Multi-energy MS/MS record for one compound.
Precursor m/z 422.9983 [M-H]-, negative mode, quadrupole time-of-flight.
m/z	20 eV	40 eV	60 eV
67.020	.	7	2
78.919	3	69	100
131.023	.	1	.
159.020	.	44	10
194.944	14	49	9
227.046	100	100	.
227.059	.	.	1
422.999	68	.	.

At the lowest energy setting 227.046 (C12H7N2O3-) is the base peak; at the highest, 78.919 (Br-) is.
{"formula": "C20H13BrN2O4", "smiles": "O=C(Nc1cccc(NC(=O)c2cc3cccc(Br)c3o2)c1)c1ccco1"}
